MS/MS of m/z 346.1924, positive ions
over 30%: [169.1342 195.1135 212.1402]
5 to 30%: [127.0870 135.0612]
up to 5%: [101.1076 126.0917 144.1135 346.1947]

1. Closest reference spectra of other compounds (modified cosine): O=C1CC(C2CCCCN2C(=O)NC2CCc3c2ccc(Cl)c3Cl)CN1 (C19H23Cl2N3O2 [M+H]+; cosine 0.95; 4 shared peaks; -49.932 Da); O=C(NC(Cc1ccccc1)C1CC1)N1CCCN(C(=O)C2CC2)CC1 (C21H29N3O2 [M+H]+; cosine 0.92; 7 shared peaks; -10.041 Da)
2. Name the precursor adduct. [M+H]+
3. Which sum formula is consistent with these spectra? C19H24FN3O2
4. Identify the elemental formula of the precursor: C19H25FN3O2+
5. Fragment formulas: 212.1402 C10H18N3O2+, 195.1135 C10H15N2O2+, 169.1342 C9H17N2O+, 135.0612 C9H8F+, 127.0870 C6H11N2O+
6. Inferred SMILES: O=C(NC1CCc2c(F)cccc21)N1CCCN(C(=O)C2CC2)CC1
7. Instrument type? Bruker timsTOF Pro 2
8. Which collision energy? 20 eV
9. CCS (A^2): 179.4
